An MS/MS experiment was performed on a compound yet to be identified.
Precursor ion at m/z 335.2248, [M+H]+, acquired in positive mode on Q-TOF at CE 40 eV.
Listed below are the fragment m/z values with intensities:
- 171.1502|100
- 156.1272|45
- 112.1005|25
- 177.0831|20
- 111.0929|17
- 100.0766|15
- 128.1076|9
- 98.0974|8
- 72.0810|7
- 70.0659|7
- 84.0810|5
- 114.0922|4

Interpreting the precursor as [M+H]+ gives M = 335.2248 - 1.0073, i.e. 334.2175 Da.
Searched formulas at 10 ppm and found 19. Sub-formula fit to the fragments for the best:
C15H28F2N4O2 -1.5 ppm, 92%
C18H27FN4O +1.9 ppm, 100%
C16H32FN2O2P -3.1 ppm, 92%
C10H26N10O3 -4.2 ppm, 92%
C13H30N6O2S +7.3 ppm, 100%
Coverage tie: C18H27FN4O and C13H30N6O2S. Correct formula C18H27FN4O, mass error +1.9 ppm, RDBE 7.
Observed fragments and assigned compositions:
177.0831 C10H10FN2+, loss of C8H18N2O
171.1502 C9H19N2O+, loss of C9H9FN2
156.1272 C8H16N2O+, loss of C10H12FN2
128.1076 C7H14NO+, loss of C11H14FN3
112.1005 C6H12N2+, loss of C12H16FN2O
111.0929 C6H11N2+, loss of C12H17FN2O
100.0766 C5H10NO+, loss of C13H18FN3
98.0974 C6H12N+, loss of C12H16FN3O
72.0810 C4H10N+, loss of C14H18FN3O
Bond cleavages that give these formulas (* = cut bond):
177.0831 *Cc1nc2cc(F)ccc2n1CC
171.1502 *CN1CCN(CC(C)O)C(C)C1
156.1272 *N1CCN(CC(C)O)C(C)C1
These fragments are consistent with 1-{4-[(1-ethyl-5-fluoro-1H-1,3-benzodiazol-2-yl)methyl]-2-methylpiperazin-1-yl}propan-2-ol, C18H27FN4O (CCn1c(CN2CCN(CC(C)O)C(C)C2)nc2cc(F)ccc21).
